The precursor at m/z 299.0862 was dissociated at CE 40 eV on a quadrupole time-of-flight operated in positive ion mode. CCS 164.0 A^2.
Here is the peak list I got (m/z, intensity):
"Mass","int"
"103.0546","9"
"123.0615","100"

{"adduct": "[M+H]+", "candidate_formulas": "C13H15FN2O3S (+0.6 ppm), C13H12F6O (-1.0 ppm), C14H19O3PS (-1.1 ppm), C12H18Cl2F2N2 (-8.7 ppm), C11H14F4N2OS (+8.8 ppm); 52 CHNOPSFCl formulas within 10 ppm", "formula": "C13H15FN2O3S", "fragments": "123.0615 C8H8F+; 103.0546 C8H7+", "groups": "sulfonamide, benzene ring, aryl fluoride", "smiles": "Cc1ccc(CS(=O)(=O)Nc2onc(C)c2C)c(F)c1"}
